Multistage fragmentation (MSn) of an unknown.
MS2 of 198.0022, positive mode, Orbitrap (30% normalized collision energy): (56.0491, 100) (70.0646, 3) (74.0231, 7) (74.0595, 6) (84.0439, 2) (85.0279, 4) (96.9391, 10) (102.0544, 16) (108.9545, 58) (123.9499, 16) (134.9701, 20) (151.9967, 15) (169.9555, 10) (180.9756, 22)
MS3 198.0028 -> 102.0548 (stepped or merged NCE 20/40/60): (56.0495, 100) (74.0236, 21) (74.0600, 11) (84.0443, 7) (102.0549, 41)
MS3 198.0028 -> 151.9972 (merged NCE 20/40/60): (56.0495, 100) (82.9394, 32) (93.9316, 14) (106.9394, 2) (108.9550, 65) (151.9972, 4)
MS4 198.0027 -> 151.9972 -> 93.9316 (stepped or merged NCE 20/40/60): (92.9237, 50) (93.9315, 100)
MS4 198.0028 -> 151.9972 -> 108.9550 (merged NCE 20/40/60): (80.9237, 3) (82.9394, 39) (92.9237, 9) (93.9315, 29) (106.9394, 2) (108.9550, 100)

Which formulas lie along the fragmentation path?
C5H12NO2Se+ -(CH4Se)-> C4H8NO2+
C5H12NO2Se+ -(CH2O2)-> C4H10NSe+ -(C3H8N)-> CH2Se+
C5H12NO2Se+ -(CH2O2)-> C4H10NSe+ -(C2H5N)-> C2H5Se+
PRECURSOR_TYPE: [M+H]+
What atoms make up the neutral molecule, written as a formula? C5H11NO2Se
Annotated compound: L-selenomethionine
Identify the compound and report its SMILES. C[Se]CCC(N)C(=O)O
Which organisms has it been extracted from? Homo sapiens, Allium sativum
